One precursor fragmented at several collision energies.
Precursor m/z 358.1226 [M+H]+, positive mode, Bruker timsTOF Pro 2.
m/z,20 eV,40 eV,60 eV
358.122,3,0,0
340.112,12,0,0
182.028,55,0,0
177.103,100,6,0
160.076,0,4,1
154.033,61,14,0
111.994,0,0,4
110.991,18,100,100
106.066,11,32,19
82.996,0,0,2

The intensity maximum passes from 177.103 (C10H13N2O+) at low energy to 110.991 (C5H3OS+) at high energy.
{"fragments": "340.112 C18H18N3O2S+, 182.028 C8H8NO2S+, 177.103 C10H13N2O+, 154.033 C7H8NOS+, 110.991 C5H3OS+, 106.066 C7H8N+", "formula": "C18H19N3O3S", "name": "N-(2-oxo-1-phenylpyrrolidin-3-yl)-2-[(thiophen-2-yl)formamido]propanamide", "smiles": "CC(NC(=O)c1cccs1)C(=O)NC1CCN(c2ccccc2)C1=O"}
